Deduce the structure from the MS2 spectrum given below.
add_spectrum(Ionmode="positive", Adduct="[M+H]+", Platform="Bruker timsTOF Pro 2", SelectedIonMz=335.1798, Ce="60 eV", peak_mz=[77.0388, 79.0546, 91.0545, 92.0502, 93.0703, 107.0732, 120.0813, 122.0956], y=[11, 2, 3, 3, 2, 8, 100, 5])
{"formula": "C18H26N2O2S", "smiles": "Cc1ccc(CN2C3CC4CCC3(CS2(=O)=O)C4(C)C)c(C)n1"}
